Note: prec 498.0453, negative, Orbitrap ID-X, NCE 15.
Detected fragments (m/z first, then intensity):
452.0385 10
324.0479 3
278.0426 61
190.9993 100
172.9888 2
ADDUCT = [M+HCOO]-
FORMULA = C18H13F6NO4S
SMILES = N#Cc1c(Oc2cccc(OS(=O)(=O)CCCC(F)(F)F)c2)cccc1C(F)(F)F
NAME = BAY 59-3074
